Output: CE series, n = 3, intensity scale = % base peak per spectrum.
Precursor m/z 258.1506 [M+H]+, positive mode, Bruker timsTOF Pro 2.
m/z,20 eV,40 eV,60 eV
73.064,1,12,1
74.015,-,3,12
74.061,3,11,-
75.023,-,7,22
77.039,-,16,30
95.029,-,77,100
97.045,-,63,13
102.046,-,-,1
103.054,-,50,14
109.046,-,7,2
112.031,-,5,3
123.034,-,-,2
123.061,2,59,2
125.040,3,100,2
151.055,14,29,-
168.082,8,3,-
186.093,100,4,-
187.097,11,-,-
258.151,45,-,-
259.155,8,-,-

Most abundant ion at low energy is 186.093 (C9H13FNO2+); at high energy it is 95.029 (C6H4F+).
- Major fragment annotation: 186.093 C9H13FNO2+; 151.055 C9H8FO+; 125.040 C7H6FO+; 123.061 C8H8F+; 103.054 C8H7+; 97.045 C6H6F+; 95.029 C6H4F+; 77.039 C6H5+
- Which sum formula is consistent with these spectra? C13H20FNO3
- SMILES: OC(CNC(C)(C)CO)COc1ccc(F)cc1
- Name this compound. 1-(4-fluorophenoxy)-3-[(1-hydroxy-2-methylpropan-2-yl)amino]propan-2-ol
